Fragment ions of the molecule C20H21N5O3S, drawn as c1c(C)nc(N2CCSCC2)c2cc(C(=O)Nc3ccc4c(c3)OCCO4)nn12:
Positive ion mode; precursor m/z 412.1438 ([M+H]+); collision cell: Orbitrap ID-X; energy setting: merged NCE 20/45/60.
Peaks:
over 30% at m/z 279.0910, 412.1432.
5 to 30% at m/z 146.0711, 173.0821, 178.0434, 205.0542, 219.0878, 261.0804.
